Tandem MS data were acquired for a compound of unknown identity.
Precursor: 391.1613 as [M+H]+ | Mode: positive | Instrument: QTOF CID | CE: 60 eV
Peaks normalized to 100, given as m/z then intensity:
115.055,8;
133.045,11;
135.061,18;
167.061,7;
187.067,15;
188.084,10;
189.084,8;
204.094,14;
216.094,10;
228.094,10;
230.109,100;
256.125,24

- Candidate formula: C19H23FN4O2S
- Unsaturation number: 10
- Structure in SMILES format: Cc1cnc(N2CCN(C3CCS(=O)(=O)C3)CC2)nc1-c1ccccc1F
